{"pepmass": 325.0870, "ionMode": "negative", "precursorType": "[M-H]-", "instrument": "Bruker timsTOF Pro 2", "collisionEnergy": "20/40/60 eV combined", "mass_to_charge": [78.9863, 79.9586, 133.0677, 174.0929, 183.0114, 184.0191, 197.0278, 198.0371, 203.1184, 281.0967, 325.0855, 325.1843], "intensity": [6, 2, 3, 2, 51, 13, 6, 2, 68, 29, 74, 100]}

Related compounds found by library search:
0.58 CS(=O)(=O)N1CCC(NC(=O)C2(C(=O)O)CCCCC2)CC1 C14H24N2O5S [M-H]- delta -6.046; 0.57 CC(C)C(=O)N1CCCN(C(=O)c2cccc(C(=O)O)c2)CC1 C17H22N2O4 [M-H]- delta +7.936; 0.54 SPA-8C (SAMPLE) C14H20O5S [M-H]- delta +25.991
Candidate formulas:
C10H14F4N6S (+1.8 ppm), C14H18N2O5S (+1.9 ppm), C15H20ClN2O2P (-2.5 ppm), C12H20F2N2O2S2 (+2.6 ppm); 76 CHNOPSFCl formulas within 10 ppm
Predicted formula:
C14H18N2O5S
Write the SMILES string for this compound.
CS(=O)(=O)N1CCC(NC(=O)c2ccc(C(=O)O)cc2)CC1
